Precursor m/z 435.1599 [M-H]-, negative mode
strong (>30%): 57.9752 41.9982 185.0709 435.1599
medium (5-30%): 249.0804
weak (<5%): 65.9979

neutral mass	436.1681
candidate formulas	C22H24N6O2S (-2.2 ppm), C13H26FN10O2PS (-2.5 ppm), C15H29N6O5PS (+3.2 ppm), C26H25FO5 (-3.3 ppm), C12H33N6O5PS2 (-4.5 ppm); 107 CHNOPSFCl formulas within 5 ppm
formula	C22H24N6O2S
groups	amide, benzene ring, indole, piperidine, pyrimidine
smiles	CC1CCCN(c2nn3c(C(=O)NCCc4c[nH]c5ccccc45)cc(=O)nc3s2)C1
instrument	Orbitrap ID-X, MSn scans merged into one pseudo-MS2
collision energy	merged NCE 20/30/40/60
